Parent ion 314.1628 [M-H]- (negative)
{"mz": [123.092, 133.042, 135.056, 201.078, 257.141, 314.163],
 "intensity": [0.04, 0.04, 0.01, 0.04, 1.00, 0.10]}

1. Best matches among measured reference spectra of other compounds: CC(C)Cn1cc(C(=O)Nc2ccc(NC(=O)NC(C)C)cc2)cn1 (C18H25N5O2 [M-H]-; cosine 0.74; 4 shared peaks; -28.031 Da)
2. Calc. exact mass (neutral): 315.1695
3. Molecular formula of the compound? C16H21N5O2
4. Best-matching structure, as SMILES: CNC(=O)Nc1ccc(NC(=O)c2cnn(CC(C)C)c2)cc1
5. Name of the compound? N-{4-[(methylcarbamoyl)amino]phenyl}-1-(2-methylpropyl)-1H-pyrazole-4-carboxamide
6. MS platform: Bruker timsTOF Pro 2
7. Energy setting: 20/40/60 eV combined
8. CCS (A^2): 185.8
